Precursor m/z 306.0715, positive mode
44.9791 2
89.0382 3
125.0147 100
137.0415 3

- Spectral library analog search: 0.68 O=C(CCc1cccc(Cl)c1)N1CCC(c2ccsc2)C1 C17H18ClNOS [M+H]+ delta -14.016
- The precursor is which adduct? [M+H]+
- Formulas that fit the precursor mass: C16H16ClNOS (+0.4 ppm), C8H11F4N3O5 (+2.4 ppm), C14H12FN3O2S (+2.6 ppm), C12H14F2NO4P (+4.5 ppm); 27 CHNOPSFCl formulas within 5 ppm
- What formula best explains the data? C16H16ClNOS
- Peak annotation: 125.0147 C7H6Cl+, 89.0382 C7H5+
- Diagnostic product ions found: 125.0147 = chlorobenzyl
- Structure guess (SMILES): Cc1ccc(SCC(=O)NCc2ccc(Cl)cc2)cc1
- Name: N-(4-chlorobenzyl)-2-[(4-methylphenyl)sulfanyl]acetamide
- MS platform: Orbitrap ID-X
- Collision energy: NCE 60
